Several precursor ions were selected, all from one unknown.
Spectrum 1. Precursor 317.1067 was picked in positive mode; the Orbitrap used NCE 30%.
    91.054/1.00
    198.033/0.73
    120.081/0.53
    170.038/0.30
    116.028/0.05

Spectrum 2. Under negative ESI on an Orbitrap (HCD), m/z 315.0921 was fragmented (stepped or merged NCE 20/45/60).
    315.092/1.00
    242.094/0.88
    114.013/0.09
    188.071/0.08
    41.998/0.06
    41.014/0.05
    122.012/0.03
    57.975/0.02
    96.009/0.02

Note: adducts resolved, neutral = 316.0994 from 317.1067 as [M+H]+, 316.0994 from 315.0921 as [M-H]-.
FORMULA	C15H16N4O2S
FRAGMENTS	from the [M+H]+ precursor, 198.033 C7H8N3O2S+, 170.038 C6H8N3OS+, 120.081 C8H10N+, 116.028 C3H6N3S+, 91.054 C7H7+
SMILES	Cc1nnc(NC(=O)C2CC(=O)N(Cc3ccccc3)C2)s1
